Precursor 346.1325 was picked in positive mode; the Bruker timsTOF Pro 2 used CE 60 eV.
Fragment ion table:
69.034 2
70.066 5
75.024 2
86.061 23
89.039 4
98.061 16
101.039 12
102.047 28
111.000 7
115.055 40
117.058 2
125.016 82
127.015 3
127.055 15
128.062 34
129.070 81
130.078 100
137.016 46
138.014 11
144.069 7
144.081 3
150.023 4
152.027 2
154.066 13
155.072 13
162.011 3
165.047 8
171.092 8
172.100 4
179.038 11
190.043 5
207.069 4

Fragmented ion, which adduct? [M+H]+
What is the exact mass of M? 345.1244
Possible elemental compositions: C18H20ClN3O2 (+2.4 ppm), C11H14F3N9O (-6.1 ppm), C13H20ClF4N3O (+6.1 ppm), C11H25ClFN5S2 (+8.2 ppm); 65 CHNOPSFCl formulas within 10 ppm
Assigned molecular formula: C18H20ClN3O2
Main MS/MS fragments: 130.078 C10H10+, 129.070 C10H9+, 125.016 C7H6Cl+
Enter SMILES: O=C1CCCN1CCc1nc(C2(c3cccc(Cl)c3)CCC2)no1
